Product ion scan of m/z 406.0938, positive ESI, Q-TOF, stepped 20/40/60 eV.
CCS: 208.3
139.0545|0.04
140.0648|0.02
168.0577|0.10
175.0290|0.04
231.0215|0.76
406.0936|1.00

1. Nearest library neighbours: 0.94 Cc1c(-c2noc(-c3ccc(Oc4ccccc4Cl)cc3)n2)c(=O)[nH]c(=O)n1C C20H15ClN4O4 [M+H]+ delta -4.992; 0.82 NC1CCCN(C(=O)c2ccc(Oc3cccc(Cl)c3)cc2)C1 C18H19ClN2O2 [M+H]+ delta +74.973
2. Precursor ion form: [M+Na]+
3. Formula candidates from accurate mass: C20H18ClN3O3 (+2.4 ppm), C12H21F4NO6S (+5.2 ppm), C14H18F4N3O3P (+6.2 ppm); 139 CHNOPSFCl formulas within 10 ppm
4. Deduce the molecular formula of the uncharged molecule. C20H18ClN3O3
5. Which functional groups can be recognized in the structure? amide; benzene ring; piperidine; aryl chloride
6. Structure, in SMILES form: O=C(c1ccc(Oc2cccc(Cl)c2)cc1)N1CCCCC1c1ncon1
